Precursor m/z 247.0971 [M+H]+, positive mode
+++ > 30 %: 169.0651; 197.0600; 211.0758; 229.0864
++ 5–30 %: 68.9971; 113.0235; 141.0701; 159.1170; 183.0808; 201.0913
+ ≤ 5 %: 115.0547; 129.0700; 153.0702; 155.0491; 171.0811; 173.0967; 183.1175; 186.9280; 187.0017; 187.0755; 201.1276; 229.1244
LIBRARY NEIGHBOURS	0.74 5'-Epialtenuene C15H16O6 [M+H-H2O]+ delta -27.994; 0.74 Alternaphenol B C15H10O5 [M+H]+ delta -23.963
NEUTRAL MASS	246.0892
FORMULA	C14H14O4
PRECURSOR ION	C14H15O4+
SMILES	COC1=CC(=O)OC(C=Cc2ccccc2)C1O
INSTRUMENT	Orbitrap ID-X
COLLISION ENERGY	20% (normalized)
